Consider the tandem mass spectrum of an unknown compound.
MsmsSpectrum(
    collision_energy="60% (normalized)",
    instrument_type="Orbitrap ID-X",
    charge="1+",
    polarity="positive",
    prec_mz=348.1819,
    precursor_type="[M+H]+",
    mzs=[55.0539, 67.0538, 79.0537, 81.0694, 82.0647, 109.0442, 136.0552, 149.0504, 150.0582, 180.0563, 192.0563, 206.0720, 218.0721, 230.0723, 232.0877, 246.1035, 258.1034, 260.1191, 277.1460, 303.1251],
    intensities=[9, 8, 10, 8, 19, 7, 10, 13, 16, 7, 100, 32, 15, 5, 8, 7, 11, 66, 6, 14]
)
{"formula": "C17H22FN5O2", "smiles": "CCNC(=O)N1CCC(Cc2n[nH]c(=O)n2-c2ccccc2F)CC1"}
